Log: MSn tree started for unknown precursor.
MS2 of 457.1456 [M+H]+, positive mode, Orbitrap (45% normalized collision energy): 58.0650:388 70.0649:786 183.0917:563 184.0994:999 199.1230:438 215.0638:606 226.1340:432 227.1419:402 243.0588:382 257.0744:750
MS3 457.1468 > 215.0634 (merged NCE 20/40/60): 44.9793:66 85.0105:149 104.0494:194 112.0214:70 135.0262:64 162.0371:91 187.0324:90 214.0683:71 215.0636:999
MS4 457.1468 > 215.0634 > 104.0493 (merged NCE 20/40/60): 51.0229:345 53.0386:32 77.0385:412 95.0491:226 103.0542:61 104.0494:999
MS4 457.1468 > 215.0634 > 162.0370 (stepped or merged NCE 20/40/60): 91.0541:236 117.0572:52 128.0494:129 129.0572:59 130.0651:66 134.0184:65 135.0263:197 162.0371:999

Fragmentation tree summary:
C23H26ClN4O2S+ -(C11H15ClN2O2)-> C12H11N2S+ -(C5H5NS)-> C7H6N+
C23H26ClN4O2S+ -(C11H15ClN2O2)-> C12H11N2S+ -(C3H3N)-> C9H8NS+
Molecular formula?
C23H25ClN4O2S
Canonical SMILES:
COc1ccc(NC(=O)CSC2=NC3(CCN(C)CC3)N=C2c2ccccc2)cc1Cl
